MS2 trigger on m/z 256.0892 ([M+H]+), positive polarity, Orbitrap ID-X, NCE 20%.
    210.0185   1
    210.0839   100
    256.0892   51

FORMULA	C11H11F2N3O2
FRAGMENTS	210.0839 C10H10F2N3+
SMILES	Cc1cc(C(F)F)c2c(C)nn(CC(=O)O)c2n1
